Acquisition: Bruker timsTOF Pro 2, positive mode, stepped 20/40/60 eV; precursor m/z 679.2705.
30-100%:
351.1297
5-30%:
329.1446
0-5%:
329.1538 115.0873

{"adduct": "[2M+Na]+", "formula": "C16H19F3N2O2", "precursor_ion": "C32H38F6N4NaO4+", "rdbe": "7", "name": "1-{3-[4-(trifluoromethyl)phenyl]butanoyl}pyrrolidine-3-carboxamide", "smiles": "CC(CC(=O)N1CCC(C(N)=O)C1)c1ccc(C(F)(F)F)cc1"}
